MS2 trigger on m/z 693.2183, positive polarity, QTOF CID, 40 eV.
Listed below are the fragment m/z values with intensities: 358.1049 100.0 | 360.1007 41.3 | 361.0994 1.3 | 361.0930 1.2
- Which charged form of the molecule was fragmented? [2M+Na]+
- Formula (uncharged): C15H18ClN5O2
